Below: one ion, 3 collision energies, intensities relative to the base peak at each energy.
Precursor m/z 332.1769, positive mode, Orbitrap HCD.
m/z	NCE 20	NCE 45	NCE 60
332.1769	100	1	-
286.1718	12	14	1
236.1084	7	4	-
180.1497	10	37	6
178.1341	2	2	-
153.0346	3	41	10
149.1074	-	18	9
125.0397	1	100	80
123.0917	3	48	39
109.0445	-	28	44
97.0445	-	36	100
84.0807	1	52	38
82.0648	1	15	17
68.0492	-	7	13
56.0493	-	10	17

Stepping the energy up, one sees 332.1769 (C18H23FN3O2+) lose its lead to 97.0445 (C6H6F+).
Which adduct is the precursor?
[M+H]+
Molecular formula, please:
C18H22FN3O2
Structure, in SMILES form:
CCn1cc(C2CCN(C(C(=O)O)c3ccccc3F)CC2)cn1
